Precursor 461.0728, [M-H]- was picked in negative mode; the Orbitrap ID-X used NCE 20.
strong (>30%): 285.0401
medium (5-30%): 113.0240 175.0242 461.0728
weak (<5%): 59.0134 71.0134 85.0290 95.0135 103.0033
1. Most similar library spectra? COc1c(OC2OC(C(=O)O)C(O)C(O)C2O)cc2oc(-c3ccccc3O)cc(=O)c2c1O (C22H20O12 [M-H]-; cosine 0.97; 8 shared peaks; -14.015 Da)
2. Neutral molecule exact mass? 462.0798
3. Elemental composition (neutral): C21H18O12
4. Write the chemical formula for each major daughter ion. 285.0401 C15H9O6-; 175.0242 C6H7O6-; 113.0240 C5H5O3-
5. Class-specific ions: 175.0242 = glucuronate minus water, 113.0240 = hexuronic-acid or hexose ring fragment, 59.0134 = acetate or sugar cross-ring ion
6. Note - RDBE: 13
7. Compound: Kaempferol 3-O-glucuronide
8. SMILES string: O=C(O)C1OC(Oc2c(-c3ccc(O)cc3)oc3cc(O)cc(O)c3c2=O)C(O)C(O)C1O
